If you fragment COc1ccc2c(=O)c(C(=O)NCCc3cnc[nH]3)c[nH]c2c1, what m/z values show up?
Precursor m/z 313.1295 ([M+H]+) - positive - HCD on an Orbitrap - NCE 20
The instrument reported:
95.060	6
112.086	95
176.070	2
220.060	6
295.119	13
313.129	100
